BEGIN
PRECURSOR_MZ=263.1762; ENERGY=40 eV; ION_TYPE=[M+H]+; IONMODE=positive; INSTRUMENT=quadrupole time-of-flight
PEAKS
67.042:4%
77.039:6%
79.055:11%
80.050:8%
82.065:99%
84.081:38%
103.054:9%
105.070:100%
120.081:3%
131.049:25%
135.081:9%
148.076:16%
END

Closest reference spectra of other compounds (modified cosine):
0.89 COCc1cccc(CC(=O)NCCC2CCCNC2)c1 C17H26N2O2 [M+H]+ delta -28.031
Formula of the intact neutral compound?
C15H22N2O2
Annotated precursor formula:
C15H23N2O2+
Q: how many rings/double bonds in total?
6
Elucidated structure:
COCc1cccc(CC(=O)NC2CCNCC2)c1
